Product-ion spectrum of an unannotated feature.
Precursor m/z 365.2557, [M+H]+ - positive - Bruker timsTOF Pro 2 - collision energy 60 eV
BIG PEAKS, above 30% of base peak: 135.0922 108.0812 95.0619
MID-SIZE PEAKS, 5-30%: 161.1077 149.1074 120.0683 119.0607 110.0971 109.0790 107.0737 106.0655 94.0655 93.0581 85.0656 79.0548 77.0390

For [M+H]+ the neutral molecule weighs 365.2557 - 1.0073 = 364.2484.
Elemental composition C19H32N4O3 (+2.7 ppm, RDBE 6), picked from 19 formulas within 10 ppm.
Top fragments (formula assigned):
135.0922 C8H11N2+, loss of C11H22N2O3
120.0683 C7H8N2+, loss of C12H25N2O3
110.0971 C7H12N+, loss of C12H21N3O3
108.0812 C7H10N+, loss of C12H23N3O3
95.0619 C5H7N2+, loss of C14H26N2O3
94.0655 C6H8N+, loss of C13H25N3O3
85.0656 C5H9O+, loss of C14H24N4O2
The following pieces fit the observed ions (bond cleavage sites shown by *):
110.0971 *CC1CCCN(C)C1*
108.0812 *CC1CCCN(C)C1*
95.0619 *C(*)c1cnn(C)c1
94.0655 *C1CCCN(C)C1*
Identified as CN(CC1CCCN(C)C1c1cnn(C)c1)C(=O)COCC1CCCO1 (molecular formula C19H32N4O3).
